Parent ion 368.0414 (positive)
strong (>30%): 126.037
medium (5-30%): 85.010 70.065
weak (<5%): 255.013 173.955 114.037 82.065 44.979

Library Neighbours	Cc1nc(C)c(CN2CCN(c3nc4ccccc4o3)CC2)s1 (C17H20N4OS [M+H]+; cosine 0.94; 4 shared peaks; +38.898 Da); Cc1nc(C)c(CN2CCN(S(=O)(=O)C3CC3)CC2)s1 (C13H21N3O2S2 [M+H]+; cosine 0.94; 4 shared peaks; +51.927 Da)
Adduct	[M+H]+
Formula	C15H18BrN3OS
Fragments	126.037 C6H8NS+; 70.065 C4H8N+
Smiles	Cc1nc(C)c(CN2CCC(Oc3ccncc3Br)C2)s1
Name	3-bromo-4-({1-[(2,4-dimethyl-1,3-thiazol-5-yl)methyl]pyrrolidin-3-yl}oxy)pyridine
Instrument	Orbitrap ID-X
Collision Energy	60% (normalized)
